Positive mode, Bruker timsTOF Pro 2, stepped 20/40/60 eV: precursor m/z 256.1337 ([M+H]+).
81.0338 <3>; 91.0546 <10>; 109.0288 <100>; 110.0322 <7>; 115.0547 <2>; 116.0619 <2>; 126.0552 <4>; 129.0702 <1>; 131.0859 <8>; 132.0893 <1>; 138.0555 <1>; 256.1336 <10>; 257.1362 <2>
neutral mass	255.1259
candidate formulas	C8H19ClFN5O (+0.8 ppm), C16H17NO2 (+1.9 ppm), C11H18ClN5 (+5.3 ppm), C9H14FN7O (+8.0 ppm), C9H22FN3S2 (+9.8 ppm); 16 CHNOPSFCl formulas within 10 ppm
formula	C16H17NO2
fragments	131.0859 C10H11+, 126.0552 C6H8NO2+, 109.0288 C6H5O2+, 91.0546 C7H7+, 81.0338 C5H5O+
rdbe	9
name	3-methyl-N-[(1-phenylcyclopropyl)methyl]furan-2-carboxamide
smiles	Cc1ccoc1C(=O)NCC1(c2ccccc2)CC1
